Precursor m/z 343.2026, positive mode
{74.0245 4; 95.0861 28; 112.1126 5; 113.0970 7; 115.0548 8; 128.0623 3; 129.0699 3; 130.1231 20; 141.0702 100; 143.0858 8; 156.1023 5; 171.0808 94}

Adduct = [M+H]+
Neutral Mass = 342.1943
Formula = C20H26N2O3
Precursor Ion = C20H27N2O3+
Groups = methoxy; urea; benzene ring
Smiles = COc1ccc2ccccc2c1CNC(=O)NCC1CCCC(C)O1
Name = 3-[(2-methoxynaphthalen-1-yl)methyl]-1-[(6-methyloxan-2-yl)methyl]urea
Instrument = Bruker timsTOF Pro 2
Collision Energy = 40 eV
Ccs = 182.0
